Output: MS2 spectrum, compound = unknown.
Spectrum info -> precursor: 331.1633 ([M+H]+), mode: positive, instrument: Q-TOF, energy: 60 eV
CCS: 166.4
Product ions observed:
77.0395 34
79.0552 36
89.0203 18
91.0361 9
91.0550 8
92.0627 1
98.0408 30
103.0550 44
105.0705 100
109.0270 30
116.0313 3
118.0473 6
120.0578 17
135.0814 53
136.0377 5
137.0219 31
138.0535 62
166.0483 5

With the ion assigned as [M+H]+, the free molecule has mass 331.1633 - 1.0073 = 330.1560.
A 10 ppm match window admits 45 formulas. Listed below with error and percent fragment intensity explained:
C11H19FN8O3 -1.2 ppm, 100%
C16H21F3N2O2 +1.5 ppm, 100%
C13H22F4N2O3 -1.9 ppm, 100%
C14H18N8O2 +2.3 ppm, 94%
C13H25F3N2O2S -8.7 ppm, 100%
NOTE: C16H21F3N2O2 and C11H19FN8O3 tie on coverage -> reporting C16H21F3N2O2 (+1.5 ppm, RDBE 6)
MS2 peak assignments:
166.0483 C6H7F3NO+, loss of C10H15NO
138.0535 C5H7F3N+, loss of C11H15NO2
137.0219 C5H4F3O+, loss of C11H18N2O
136.0377 C5H5F3N+, loss of C11H17NO2
118.0473 C5H6F2N+, loss of C11H16FNO2
109.0270 C4H4F3+, loss of C12H18N2O2
91.0361 C4H5F2+, loss of C12H17FN2O2
89.0203 C4H3F2+, loss of C12H19FN2O2
Fragment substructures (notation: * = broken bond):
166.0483 *C(=O)C1CNCC1C(F)(F)F
138.0535 *C1CNCC1C(F)(F)F
136.0377 *C1CNCC1C(F)(F)F
Hence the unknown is CN(CCc1ccccc1OC)C(=O)C1CNCC1C(F)(F)F, corresponding to C16H21F3N2O2.
